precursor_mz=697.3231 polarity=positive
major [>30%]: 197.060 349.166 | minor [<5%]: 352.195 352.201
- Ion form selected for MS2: [2M+H]+
- MolecularFormula: C20H20N4O2
- Assign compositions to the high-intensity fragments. 349.166 C20H21N4O2+; 197.060 C13H9O2+
- What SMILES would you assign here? CCc1nnc2n1CCN(C(=O)c1ccc(Oc3ccccc3)cc1)C2
- Which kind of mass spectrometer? Bruker timsTOF Pro 2
- Collision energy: 60 eV
- CCS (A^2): 270.8
